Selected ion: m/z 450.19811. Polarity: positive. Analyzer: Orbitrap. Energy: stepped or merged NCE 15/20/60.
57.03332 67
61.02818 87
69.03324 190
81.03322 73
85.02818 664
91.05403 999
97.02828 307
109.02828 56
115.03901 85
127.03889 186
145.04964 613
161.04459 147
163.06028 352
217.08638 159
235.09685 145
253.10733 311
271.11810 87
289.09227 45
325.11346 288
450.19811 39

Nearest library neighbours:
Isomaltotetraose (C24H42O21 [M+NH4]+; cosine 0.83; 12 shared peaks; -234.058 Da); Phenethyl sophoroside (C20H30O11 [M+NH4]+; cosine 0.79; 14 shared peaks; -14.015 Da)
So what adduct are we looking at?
[M+NH4]+
neutral_monoisotopic_mass:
432.1632
Molecular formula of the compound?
C19H28O11
Telltale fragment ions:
91.05403 = benzyl/tropylium
Ontology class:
Carbohydrates and carbohydrate conjugates
Give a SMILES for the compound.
OCC1OC(OCC2OC(OCc3ccccc3)C(O)C(O)C2O)C(O)C(O)C1O
Proposed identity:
Benzyl gentiobioside
Taxonomic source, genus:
Prunus
